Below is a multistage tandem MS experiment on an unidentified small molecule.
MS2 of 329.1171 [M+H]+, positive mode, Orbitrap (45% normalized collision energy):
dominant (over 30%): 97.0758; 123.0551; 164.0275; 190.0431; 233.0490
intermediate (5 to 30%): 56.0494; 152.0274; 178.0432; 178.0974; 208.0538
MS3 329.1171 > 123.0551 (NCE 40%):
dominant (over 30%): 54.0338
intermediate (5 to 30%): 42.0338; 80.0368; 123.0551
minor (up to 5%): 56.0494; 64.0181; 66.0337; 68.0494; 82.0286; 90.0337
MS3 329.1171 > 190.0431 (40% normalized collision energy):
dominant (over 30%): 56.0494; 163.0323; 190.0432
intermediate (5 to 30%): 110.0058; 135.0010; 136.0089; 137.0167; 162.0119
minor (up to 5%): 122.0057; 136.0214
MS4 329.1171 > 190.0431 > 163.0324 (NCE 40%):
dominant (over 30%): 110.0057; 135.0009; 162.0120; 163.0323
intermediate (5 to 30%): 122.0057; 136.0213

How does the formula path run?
C15H17N6OS+ -(C9H10N4S)-> C6H7N2O+
C15H17N6OS+ -(C6H9N3O)-> C9H8N3S+ -(CHN)-> C8H7N2S+
1. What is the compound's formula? C15H16N6OS
2. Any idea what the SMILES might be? N1(c2ncnc3ccsc23)CC(NC(=O)c2cc(C)nn2C)C1
